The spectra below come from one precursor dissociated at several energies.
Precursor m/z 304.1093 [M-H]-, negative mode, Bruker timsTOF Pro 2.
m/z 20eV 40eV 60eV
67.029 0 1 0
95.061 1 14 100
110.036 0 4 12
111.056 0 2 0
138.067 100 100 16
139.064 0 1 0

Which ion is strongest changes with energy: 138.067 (C6H8N3O-) at the low end, 95.061 (C5H7N2-) at the high end.
{"fragments": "138.067 C6H8N3O-; 110.036 C4H4N3O-; 95.061 C5H7N2-", "formula": "C15H16FN3O3", "smiles": "CCn1cc(C(=O)NCC(C(=O)O)c2ccc(F)cc2)cn1", "name": "3-[(1-ethyl-1H-pyrazol-4-yl)formamido]-2-(4-fluorophenyl)propanoic acid"}
